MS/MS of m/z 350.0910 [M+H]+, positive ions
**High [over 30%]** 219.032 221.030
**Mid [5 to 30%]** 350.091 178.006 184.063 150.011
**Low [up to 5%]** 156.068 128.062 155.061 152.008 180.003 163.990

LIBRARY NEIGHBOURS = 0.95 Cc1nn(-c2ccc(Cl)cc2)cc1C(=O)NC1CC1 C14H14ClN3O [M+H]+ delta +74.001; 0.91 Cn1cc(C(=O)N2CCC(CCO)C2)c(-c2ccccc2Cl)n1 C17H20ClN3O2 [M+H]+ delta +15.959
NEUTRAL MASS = 349.0829
FORMULA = C16H16ClN3O4
RDBE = 10
SMILES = Cn1cc(C(=O)N2CCOC(C(=O)O)C2)c(-c2ccccc2Cl)n1
NAME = 4-[3-(2-chlorophenyl)-1-methyl-1H-pyrazole-4-carbonyl]morpholine-2-carboxylic acid
INSTRUMENT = Bruker timsTOF Pro 2
COLLISION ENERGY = stepped 20/40/60 eV
CCS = 173.9
